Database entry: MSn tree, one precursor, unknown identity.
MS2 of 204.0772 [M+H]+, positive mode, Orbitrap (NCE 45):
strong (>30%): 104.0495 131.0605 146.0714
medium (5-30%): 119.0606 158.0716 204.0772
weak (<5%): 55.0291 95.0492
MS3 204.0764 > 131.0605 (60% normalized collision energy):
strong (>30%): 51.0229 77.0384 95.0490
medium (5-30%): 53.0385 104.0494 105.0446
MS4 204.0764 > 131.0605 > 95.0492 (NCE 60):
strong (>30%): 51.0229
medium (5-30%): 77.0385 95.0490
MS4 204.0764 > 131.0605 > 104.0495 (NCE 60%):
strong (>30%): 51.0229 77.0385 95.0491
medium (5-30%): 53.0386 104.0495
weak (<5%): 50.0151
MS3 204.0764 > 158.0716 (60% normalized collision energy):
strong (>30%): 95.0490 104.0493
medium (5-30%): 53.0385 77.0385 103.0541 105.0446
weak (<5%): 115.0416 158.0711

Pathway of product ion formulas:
C10H10N3O2+ -(CH2O2)-> C9H8N3+
Q: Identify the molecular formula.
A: C10H9N3O2
Q: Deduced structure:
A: O=C(O)Cn1cnc(-c2ccccc2)n1
